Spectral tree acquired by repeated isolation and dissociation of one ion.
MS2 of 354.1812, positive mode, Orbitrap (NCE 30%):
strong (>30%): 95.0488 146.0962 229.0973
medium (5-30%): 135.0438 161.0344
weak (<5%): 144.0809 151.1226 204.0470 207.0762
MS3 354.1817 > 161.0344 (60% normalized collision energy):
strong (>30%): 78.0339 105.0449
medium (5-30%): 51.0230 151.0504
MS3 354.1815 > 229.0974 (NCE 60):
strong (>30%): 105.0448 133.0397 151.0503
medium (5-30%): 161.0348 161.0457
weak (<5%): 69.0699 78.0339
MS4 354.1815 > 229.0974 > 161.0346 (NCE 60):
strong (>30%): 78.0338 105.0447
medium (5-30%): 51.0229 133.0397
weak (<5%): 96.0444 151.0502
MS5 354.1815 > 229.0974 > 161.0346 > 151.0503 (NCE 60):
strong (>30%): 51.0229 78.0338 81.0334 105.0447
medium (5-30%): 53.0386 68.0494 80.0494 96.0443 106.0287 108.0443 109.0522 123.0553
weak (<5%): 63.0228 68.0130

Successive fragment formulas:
C20H24N3O3+ -(C12H19NO)-> C8H5N2O2+
C20H24N3O3+ -(C7H11NO)-> C13H13N2O2+ -(C5H8)-> C8H5N2O2+
Q: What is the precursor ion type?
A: [M+H]+
Q: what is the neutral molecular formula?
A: C20H23N3O3
Q: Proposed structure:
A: c12cc(C(=O)N(C)Cc3occc3C)ccc1n(C1CCCC1)c(=O)[nH]2
